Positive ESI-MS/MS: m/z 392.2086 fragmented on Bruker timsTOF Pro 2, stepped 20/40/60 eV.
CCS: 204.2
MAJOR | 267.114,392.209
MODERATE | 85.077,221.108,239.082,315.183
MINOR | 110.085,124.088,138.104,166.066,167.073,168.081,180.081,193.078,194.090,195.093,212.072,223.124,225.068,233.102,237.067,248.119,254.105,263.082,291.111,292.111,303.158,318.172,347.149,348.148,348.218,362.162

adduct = [M+H]+
formula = C22H25N5O2
smiles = CCN1CC(=Cc2cnc(N(C)C)n2C)c2nc3ccccc3c(C(=O)O)c2C1
